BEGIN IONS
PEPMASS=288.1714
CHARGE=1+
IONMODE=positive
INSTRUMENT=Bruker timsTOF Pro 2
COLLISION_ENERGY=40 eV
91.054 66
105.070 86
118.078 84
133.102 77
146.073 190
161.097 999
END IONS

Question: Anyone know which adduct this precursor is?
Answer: [M+H]+
Question: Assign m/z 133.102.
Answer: C10H13+
Question: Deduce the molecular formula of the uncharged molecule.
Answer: C16H21N3O2
Question: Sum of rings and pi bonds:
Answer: 8
Question: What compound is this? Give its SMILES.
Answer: Cc1noc(CCNC(=O)c2ccc(C(C)(C)C)cc2)n1
